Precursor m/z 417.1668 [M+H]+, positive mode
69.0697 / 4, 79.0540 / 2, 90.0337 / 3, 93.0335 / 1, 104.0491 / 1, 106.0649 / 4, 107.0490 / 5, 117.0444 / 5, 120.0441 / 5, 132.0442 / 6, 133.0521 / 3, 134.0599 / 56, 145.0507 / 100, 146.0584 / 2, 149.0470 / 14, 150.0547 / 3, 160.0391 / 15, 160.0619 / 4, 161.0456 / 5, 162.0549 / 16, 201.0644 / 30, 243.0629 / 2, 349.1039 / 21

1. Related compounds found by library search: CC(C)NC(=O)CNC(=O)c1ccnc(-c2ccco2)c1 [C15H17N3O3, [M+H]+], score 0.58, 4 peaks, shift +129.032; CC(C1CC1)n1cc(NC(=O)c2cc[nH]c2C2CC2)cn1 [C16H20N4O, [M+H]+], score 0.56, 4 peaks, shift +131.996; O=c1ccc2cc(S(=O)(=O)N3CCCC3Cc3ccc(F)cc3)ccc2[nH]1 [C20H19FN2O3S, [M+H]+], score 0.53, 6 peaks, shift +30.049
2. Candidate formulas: C11H26Cl2F4N8 (+0.4 ppm), C22H20N6O3 (-0.4 ppm), C19H29O8P (-1.2 ppm), C15H26ClN8O2P (-2.3 ppm), C13H25F5N2O7 (+3.2 ppm); 84 CHNOPSFCl formulas within 5 ppm
3. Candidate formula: C22H20N6O3
4. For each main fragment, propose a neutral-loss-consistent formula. 349.1039 C17H13N6O3+, 201.0644 C9H7N5O+, 162.0549 C9H8NO2+, 160.0391 C9H6NO2+, 149.0470 C8H7NO2+, 134.0599 C8H8NO+, 132.0442 C8H6NO+, 120.0441 C7H6NO+
5. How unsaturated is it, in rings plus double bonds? 16
6. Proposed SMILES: O=C1COc2ccccc2N1Cc1nc(-c2ccc3c(c2)nnn3C2CCCC2)no1
7. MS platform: Orbitrap ID-X
8. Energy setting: NCE 60
